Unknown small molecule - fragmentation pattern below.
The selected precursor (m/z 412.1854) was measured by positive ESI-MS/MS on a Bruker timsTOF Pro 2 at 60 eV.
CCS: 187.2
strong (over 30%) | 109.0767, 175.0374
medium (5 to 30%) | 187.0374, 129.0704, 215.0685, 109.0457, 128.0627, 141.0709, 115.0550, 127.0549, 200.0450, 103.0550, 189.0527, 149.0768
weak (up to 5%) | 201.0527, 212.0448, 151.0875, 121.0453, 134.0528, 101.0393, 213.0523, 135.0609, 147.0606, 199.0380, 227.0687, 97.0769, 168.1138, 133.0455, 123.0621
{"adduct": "[M+H]+", "precursor_ion": "C20H25F3N3O3+", "fragments": "187.0374 C9H6F3O+, 175.0374 C8H6F3O+, 129.0704 C10H9+", "formula": "C20H24F3N3O3", "rdbe": "9", "smiles": "FC(F)(F)Oc1cccc(C2(NC(=O)CCc3cnn(C)c3C)CCOCC2)c1"}
